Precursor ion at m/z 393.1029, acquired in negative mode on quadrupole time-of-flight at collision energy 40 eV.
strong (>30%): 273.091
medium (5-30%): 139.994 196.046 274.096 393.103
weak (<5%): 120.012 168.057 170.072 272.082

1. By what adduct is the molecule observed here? [M-H]-
2. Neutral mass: 394.1100
3. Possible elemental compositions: C19H26Cl2F2S (+0.4 ppm), C20H18N4O3S (+0.5 ppm), C10H16F2N10O3S (+1.6 ppm), C12H25F2N2O6PS (-9.4 ppm), C15H15F5N4O3 (+9.5 ppm); 183 CHNOPSFCl formulas within 10 ppm
4. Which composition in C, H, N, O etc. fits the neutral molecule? C20H18N4O3S
5. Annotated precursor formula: C20H17N4O3S-
6. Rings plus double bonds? 14
7. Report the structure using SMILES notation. O=C(Nc1ccc(-c2ccccn2)cn1)c1ccc(S(=O)(=O)NC2CC2)cc1
